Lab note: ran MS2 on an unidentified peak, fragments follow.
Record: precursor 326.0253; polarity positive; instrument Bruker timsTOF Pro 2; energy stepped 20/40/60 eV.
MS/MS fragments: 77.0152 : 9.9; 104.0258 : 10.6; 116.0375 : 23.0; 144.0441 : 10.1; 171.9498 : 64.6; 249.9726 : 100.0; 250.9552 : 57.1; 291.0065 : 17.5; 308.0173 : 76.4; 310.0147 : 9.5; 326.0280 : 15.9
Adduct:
[M+H]+
Ion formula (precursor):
C11H13BrN5O2+
Identify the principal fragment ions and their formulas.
308.0173 C11H11BrN5O+, 249.9726 C8H5BrN5+, 104.0258 C5H2N3+, 77.0152 C4HN2+
Write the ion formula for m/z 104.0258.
C5H2N3+
Composition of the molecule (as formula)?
C11H12BrN5O2
Unsaturation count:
8
Functional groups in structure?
amide, alcohol, pyrazole, aryl bromide
Which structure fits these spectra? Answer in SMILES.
CC(CO)NC(=O)c1ccc(-n2cc(Br)cn2)nn1
